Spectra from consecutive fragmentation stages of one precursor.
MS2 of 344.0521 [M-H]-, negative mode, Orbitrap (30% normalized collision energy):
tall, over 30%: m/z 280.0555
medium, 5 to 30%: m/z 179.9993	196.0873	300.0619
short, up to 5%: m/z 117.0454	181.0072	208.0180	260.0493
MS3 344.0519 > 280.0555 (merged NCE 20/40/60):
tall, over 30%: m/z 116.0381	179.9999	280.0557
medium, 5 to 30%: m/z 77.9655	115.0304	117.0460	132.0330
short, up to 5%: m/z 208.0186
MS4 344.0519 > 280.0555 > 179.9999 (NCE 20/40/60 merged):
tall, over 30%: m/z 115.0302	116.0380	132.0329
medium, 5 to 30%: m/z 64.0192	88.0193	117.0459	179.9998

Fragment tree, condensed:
C13H12F2N3O4S- -(CHFO2)-> C12H11FN3O2S- -(C5H7FN)-> C7H4N2O2S-
Formula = C13H13F2N3O4S
Smiles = O=C(O)C1CN(S(=O)(=O)c2c[nH]c3ncccc23)CCC1(F)F
